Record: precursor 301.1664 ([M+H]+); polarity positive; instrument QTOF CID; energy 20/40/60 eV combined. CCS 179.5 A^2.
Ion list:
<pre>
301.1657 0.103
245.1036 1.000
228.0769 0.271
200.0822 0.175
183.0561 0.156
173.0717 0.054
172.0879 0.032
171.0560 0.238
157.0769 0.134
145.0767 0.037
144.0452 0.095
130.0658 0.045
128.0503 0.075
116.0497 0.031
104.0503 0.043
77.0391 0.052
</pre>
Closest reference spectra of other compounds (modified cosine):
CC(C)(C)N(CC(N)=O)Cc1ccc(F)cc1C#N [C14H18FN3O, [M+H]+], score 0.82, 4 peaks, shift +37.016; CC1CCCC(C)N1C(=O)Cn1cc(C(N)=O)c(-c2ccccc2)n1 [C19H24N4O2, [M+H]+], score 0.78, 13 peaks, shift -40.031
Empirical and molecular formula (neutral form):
C16H20N4O2
What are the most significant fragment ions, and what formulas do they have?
245.1036 C12H13N4O2+, 228.0769 C12H10N3O2+, 171.0560 C10H7N2O+
Output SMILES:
CC(C)(C)NC(=O)Cn1cc(C(N)=O)c(-c2ccccc2)n1
Name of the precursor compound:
1-[(tert-butylcarbamoyl)methyl]-3-phenyl-1H-pyrazole-4-carboxamide
